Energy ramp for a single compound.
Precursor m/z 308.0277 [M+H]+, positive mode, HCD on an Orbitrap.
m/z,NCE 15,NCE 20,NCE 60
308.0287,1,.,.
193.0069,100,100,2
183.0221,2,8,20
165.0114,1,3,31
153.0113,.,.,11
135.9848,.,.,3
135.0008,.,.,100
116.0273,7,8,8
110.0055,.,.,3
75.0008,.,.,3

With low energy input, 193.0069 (C8H5N2O2S+) is the prominent product ion; with high energy input, 135.0008 (C6H3N2S+) is.
{"fragments": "193.0069 C8H5N2O2S+, 165.0114 C7H5N2OS+, 153.0113 C6H5N2OS+, 135.0008 C6H3N2S+", "formula": "C11H9N5O2S2", "smiles": "Cc1nnc(NC(=O)Cn2cnc3sccc3c2=O)s1"}
